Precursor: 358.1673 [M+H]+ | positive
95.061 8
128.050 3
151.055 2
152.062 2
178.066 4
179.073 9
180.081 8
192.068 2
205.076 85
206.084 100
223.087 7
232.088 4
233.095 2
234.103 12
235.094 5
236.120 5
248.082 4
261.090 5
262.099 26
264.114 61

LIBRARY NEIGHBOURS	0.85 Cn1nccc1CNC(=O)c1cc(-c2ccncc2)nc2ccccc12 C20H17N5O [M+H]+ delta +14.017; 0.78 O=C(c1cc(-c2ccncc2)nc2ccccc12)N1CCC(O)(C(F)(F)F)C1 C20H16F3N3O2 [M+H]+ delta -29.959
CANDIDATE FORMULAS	C15H24ClF4N3 (+1.5 ppm), C21H19N5O (+3.0 ppm), C17H24FNO6 (+3.5 ppm); 51 CHNOPSFCl formulas within 10 ppm
FORMULA	C21H19N5O
FRAGMENTS	264.114 C16H14N3O+; 262.099 C16H12N3O+; 261.090 C16H11N3O+; 236.120 C15H14N3+; 234.103 C15H12N3+; 206.084 C14H10N2+; 205.076 C14H9N2+; 95.061 C5H7N2+
SMILES	CN(Cc1cnn(C)c1)C(=O)c1cc(-c2ccncc2)nc2ccccc12
INSTRUMENT	Bruker timsTOF Pro 2
COLLISION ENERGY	60 eV
CCS	192.4
